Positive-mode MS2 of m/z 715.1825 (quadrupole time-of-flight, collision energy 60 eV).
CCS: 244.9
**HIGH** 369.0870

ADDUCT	[2M+Na]+
FORMULA	C15H17F3N2O2S
